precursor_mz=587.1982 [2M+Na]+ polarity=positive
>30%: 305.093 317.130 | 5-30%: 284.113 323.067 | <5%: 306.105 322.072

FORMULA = C13H18N2O3S
FRAGMENTS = 305.093 C13H18N2NaO3S+
INSTRUMENT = Bruker timsTOF Pro 2
COLLISION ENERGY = 20 eV
CCS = 235.2
